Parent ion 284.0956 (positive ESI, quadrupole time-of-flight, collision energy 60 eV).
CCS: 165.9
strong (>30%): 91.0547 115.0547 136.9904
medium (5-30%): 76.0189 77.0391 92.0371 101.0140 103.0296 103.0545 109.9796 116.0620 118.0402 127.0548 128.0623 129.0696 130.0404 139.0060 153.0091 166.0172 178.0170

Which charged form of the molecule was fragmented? [M+H]+. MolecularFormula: C16H14ClN3. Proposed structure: CC1c2ccccc2CCN1c1ncc(C#N)cc1Cl.
